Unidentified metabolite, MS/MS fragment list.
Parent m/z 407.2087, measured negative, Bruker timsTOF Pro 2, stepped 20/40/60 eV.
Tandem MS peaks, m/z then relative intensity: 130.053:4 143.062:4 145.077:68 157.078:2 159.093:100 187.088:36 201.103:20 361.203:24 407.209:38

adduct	[M+HCOO]-
neutral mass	362.2107
precursor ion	C23H27N4O3-
fragments	361.203 C22H25N4O-, 201.103 C12H13N2O-, 187.088 C11H11N2O-, 159.093 C10H11N2-, 145.077 C9H9N2-, 143.062 C9H7N2-
neutral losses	CH2O2 (formic acid from the adduct) to 361.203
formula	C22H26N4O
rdbe	12
groups	alcohol, benzene ring, imidazole
name	1-(5,6-dimethyl-1H-1,3-benzodiazol-1-yl)-3-(2-propyl-1H-1,3-benzodiazol-1-yl)propan-2-ol
smiles	CCCc1nc2ccccc2n1CC(O)Cn1cnc2cc(C)c(C)cc21
